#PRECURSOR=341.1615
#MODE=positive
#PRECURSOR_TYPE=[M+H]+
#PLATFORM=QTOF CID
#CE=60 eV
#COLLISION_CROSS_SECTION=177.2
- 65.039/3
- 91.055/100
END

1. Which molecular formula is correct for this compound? C18H20N4O3
2. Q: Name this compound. 1-benzyl-3-{[3-(1,2-oxazol-3-yl)-1,2,4-oxadiazol-5-yl]methyl}piperidin-3-ol
3. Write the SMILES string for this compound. OC1(Cc2nc(-c3ccon3)no2)CCCN(Cc2ccccc2)C1
